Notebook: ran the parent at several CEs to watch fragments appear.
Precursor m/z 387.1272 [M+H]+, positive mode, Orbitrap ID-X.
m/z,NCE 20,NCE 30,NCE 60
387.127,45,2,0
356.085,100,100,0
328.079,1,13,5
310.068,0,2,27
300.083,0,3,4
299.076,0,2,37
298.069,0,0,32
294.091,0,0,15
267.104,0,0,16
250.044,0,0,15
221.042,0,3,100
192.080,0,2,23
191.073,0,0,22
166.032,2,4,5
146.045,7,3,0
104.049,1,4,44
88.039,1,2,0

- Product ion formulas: 356.085 C21H14N3OS+; 250.044 C14H8N3S+; 104.049 C7H6N+
- Formula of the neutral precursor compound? C22H18N4OS
- Structure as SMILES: CNC(=O)c1ccccc1Sc1ccc2c(C=Cc3ccccn3)n[nH]c2c1
- Which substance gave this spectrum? Axitinib
